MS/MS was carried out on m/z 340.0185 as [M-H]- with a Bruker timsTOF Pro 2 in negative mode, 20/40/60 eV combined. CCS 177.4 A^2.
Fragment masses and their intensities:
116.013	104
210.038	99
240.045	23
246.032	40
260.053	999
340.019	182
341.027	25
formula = C15H10ClF2NO4
name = 2-chloro-5-[3-(difluoromethoxy)benzamido]benzoic acid
smiles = O=C(Nc1ccc(Cl)c(C(=O)O)c1)c1cccc(OC(F)F)c1
